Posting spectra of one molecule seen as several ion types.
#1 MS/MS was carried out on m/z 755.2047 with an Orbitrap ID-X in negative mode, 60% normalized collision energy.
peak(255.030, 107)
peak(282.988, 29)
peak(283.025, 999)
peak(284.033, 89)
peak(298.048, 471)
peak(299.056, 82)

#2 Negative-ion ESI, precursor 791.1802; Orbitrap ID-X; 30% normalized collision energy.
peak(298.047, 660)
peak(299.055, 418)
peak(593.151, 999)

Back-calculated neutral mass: 756.2120 from 755.2047 as [M-H]-; 756.2108 from 791.1802 as [M+Cl]-.
{"formula": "C33H40O20", "fragments": "from the [M+Cl]- precursor, 593.151 C27H29O15-", "np_class": "Shikimates and Phenylpropanoids; Flavonoids; Flavonols", "smiles": "COc1cc(O)c2c(=O)c(OC3OC(CO)C(O)C(O)C3OC3OCC(O)(CO)C3O)c(-c3ccc(OC4OC(CO)C(O)C(O)C4O)cc3)oc2c1", "name": "Complanatoside b"}
